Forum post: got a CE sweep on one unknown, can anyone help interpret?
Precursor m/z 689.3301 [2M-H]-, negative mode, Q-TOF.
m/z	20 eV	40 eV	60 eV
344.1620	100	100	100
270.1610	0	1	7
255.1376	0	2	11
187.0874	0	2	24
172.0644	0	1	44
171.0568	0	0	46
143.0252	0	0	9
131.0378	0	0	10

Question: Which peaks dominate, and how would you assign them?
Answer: 344.1620 C18H22N3O4-; 187.0874 C11H11N2O-; 171.0568 C10H7N2O-
Question: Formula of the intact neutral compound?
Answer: C18H23N3O4
Question: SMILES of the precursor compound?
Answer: COc1ccc(CN2CCN(C3(C(=O)O)CCOC3)CC2)cc1C#N
Question: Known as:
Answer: 3-{4-[(3-cyano-4-methoxyphenyl)methyl]piperazin-1-yl}oxolane-3-carboxylic acid
